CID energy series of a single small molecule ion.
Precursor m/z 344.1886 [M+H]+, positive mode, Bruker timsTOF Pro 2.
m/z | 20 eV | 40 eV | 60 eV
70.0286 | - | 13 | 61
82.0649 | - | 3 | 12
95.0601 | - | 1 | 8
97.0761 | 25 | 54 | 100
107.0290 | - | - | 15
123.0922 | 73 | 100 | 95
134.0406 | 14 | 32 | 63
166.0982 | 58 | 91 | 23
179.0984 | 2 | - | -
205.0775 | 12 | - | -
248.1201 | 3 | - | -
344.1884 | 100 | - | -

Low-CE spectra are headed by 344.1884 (C18H23FN5O+); high-CE spectra are headed by 97.0761 (C5H9N2+).
{"fragments": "205.0775 C11H10FN2O+, 166.0982 C8H12N3O+, 134.0406 C8H5FN+, 123.0922 C7H11N2+, 107.0290 C7H4F+, 97.0761 C5H9N2+, 70.0286 C3H4NO+", "formula": "C18H22FN5O", "smiles": "CCN(Cc1ccc(C#N)cc1F)C(=O)NC(C)c1cnn(C)c1C"}
